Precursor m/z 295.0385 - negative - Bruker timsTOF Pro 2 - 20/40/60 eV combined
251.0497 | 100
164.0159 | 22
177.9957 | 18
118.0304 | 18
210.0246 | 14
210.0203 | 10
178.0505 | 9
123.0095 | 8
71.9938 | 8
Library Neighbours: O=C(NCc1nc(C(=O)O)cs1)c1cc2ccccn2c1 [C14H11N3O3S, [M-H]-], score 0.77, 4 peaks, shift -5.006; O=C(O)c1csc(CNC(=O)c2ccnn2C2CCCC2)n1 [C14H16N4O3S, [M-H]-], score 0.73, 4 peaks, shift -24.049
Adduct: [M-H]-
Neutral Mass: 296.0467
Candidate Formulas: C15H17ClS2 (-0.8 ppm), C11H14ClFO6 (-1.7 ppm), C12H12N2O5S (-3.1 ppm), C7H11Cl2FN8 (-3.4 ppm), C7H16Cl2F2N4S (+5.7 ppm); 69 CHNOPSFCl formulas within 10 ppm
Formula: C12H12N2O5S
Smiles: COCc1ccc(C(=O)NCc2nc(C(=O)O)cs2)o1
Name: 2-({[5-(methoxymethyl)furan-2-yl]formamido}methyl)-1,3-thiazole-4-carboxylic acid
